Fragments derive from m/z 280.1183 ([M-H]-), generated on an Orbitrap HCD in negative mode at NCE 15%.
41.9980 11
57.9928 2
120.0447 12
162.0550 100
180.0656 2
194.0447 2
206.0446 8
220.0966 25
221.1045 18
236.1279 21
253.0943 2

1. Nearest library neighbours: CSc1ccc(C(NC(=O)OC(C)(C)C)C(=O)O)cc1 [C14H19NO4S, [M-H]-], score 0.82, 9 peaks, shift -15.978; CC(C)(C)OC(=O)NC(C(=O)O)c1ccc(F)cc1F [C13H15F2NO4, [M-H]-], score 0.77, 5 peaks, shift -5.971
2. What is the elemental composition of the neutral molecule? C14H19NO5
3. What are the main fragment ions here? 236.1279 C13H18NO3-; 220.0966 C12H14NO3-; 162.0550 C9H8NO2-
4. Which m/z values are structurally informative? 41.9980 = cyanate
5. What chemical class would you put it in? Organic acids and derivatives > Carboxylic acids and derivatives
6. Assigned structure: COc1ccccc1C(NC(=O)OC(C)(C)C)C(=O)O
